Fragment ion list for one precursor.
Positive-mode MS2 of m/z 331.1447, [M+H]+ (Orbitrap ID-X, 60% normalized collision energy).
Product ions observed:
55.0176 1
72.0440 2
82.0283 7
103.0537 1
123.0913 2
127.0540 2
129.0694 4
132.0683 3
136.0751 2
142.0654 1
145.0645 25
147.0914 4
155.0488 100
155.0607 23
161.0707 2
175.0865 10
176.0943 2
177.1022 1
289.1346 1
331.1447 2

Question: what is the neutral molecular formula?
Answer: C21H18N2O2
Question: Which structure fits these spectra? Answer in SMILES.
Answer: CN1C(=O)CCc2cc(NC(=O)c3cccc4ccccc34)ccc21
